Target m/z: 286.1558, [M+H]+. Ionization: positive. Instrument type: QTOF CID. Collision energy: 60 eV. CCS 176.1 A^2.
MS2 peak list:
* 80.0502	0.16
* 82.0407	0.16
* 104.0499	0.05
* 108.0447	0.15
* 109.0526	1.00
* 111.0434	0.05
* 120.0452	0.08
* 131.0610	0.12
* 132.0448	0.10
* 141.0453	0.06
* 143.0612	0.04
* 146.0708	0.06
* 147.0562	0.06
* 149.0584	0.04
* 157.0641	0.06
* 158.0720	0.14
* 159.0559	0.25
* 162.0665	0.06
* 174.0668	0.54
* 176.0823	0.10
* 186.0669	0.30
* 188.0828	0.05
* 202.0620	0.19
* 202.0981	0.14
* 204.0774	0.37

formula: C16H19N3O2
smiles: CCn1ccnc(Nc2ccc(OCC3CC3)cc2)c1=O
